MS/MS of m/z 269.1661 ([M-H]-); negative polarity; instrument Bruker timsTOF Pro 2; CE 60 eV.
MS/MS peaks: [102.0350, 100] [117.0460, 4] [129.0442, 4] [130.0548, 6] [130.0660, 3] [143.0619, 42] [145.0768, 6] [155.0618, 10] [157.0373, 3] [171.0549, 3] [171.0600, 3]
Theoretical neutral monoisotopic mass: 270.1732. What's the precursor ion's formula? C17H21N2O-. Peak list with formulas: 155.0618 C10H7N2-; 145.0768 C9H9N2-; 143.0619 C9H7N2-; 130.0548 C8H6N2-; 129.0442 C8H5N2-. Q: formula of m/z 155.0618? C10H7N2-. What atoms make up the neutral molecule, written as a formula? C17H22N2O. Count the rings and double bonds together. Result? 8. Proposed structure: [nH]1c(C)c(NC(=O)CC(C)(C)CC=C)c2ccccc12.
